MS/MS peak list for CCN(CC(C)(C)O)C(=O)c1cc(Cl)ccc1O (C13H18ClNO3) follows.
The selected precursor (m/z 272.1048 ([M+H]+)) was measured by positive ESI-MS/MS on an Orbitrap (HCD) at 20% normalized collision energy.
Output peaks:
major (30-100%): [100.1120; 254.0941]
moderate (5-30%): [154.9893]
minor (0-5%): [118.1226]
